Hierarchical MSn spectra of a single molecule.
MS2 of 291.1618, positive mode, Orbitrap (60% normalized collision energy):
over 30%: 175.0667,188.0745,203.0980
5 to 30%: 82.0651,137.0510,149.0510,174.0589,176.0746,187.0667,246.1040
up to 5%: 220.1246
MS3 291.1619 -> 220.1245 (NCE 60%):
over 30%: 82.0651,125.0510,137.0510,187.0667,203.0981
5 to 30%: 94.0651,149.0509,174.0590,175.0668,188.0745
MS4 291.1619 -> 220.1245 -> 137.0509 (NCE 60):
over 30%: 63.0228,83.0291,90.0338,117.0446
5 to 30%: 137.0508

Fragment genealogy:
C15H20FN4O+ -(C3H5NO)-> C12H15FN3+ -(C5H9N)-> C7H6FN2+
{"adduct": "[M+H]+", "formula": "C15H19FN4O", "smiles": "CCNC(=O)N1CCC(c2nc3c(F)cccc3[nH]2)CC1"}
